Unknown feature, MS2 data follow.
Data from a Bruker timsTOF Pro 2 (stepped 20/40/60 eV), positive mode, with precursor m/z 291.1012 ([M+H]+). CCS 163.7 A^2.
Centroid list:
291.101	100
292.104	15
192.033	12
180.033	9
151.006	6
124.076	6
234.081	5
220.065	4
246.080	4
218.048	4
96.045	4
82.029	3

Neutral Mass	290.0934
Precursor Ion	C14H16ClN4O+
Fragments	192.033 C9H7ClN3+, 180.033 C8H7ClN3+, 151.006 C7H4ClN2+
Formula	C14H15ClN4O
Rdbe	9
Groups	lactam, nitrile, pyridine, piperidine, aryl chloride
Smiles	Cc1c(Cl)cnc(N2CCCC3C(=O)NCC32)c1C#N
